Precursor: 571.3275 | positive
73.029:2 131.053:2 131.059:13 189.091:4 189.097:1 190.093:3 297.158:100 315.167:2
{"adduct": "[2M+Na]+", "formula": "C16H22N2O2", "fragments": "297.158 C16H22N2NaO2+, 131.059 C6H8N2Na+", "name": "6-(4-cyclopropyl-1H-pyrazol-1-yl)spiro[3.5]nonane-6-carboxylic acid", "smiles": "O=C(O)C1(n2cc(C3CC3)cn2)CCCC2(CCC2)C1", "instrument": "Bruker timsTOF Pro 2", "collision_energy": "40 eV", "ccs": "244.4"}
